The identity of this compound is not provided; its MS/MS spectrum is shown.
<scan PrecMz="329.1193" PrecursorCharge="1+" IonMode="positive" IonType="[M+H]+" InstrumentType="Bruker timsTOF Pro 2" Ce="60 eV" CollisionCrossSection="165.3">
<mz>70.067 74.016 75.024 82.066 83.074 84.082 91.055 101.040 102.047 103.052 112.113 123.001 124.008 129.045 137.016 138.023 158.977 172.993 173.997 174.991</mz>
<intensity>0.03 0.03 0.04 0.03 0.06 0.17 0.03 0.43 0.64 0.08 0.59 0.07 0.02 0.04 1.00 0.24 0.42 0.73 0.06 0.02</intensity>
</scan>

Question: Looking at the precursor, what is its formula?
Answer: C16H23Cl2N2O+
Question: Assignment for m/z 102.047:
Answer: C8H6+
Question: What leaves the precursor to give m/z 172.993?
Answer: C8H16N2O
Question: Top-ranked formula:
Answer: C16H22Cl2N2O
Question: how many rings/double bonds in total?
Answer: 6
Question: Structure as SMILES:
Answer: CC(N)C1CCCN(C(=O)CCc2cccc(Cl)c2Cl)C1
